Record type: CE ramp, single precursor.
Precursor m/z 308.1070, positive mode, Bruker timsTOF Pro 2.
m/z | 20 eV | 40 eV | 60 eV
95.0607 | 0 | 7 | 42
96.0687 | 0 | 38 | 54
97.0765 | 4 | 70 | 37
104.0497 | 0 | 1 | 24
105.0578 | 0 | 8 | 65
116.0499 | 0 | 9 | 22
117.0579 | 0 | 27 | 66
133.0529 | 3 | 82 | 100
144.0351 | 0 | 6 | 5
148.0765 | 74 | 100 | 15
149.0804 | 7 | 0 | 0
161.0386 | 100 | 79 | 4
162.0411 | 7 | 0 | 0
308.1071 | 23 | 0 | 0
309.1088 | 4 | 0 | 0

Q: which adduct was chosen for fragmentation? [M+H]+
MolecularFormula: C14H17N3O3S
Give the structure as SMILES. COc1ccc2c(c1)CCN2S(=O)(=O)c1c(C)n[nH]c1C
